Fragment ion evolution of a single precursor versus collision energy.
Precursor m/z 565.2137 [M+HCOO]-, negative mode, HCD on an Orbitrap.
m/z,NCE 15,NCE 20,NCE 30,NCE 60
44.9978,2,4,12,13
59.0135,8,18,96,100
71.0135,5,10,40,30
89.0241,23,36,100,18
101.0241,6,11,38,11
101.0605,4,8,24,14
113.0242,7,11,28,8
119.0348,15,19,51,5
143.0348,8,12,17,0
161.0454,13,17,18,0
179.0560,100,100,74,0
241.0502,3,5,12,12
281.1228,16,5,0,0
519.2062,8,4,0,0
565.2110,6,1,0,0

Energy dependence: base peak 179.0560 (C6H11O6-) at low CE -> 59.0135 (C2H3O2-) at high CE.
fragments: 179.0560 C6H11O6-; 161.0454 C6H9O5-; 143.0348 C6H7O4-; 119.0348 C4H7O4-; 113.0242 C5H5O3-; 101.0605 C5H9O2-; 101.0241 C4H5O3-; 89.0241 C3H5O3-
formula: C23H36O13
np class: Terpenoids > Monoterpenoids > Iridoids monoterpenoids
smiles: CC(=O)OCC1(O)C(O)CC2C(COC3OC(CO)C(O)C(O)C3O)=COC(OC(=O)CC(C)C)C21
